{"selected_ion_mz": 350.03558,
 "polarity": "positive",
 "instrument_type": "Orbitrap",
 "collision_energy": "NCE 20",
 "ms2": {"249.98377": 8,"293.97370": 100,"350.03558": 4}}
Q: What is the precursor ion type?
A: [M+H]+
Q: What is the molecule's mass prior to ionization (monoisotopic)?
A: 349.0287
Q: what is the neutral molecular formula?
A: C11H16IN3O2
Q: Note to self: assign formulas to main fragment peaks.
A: 293.97370 C7H9IN3O2+, 249.98377 C6H9IN3+
Q: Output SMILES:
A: CC(C)(C)OC(=O)N1CCc2nc(I)[nH]c2C1
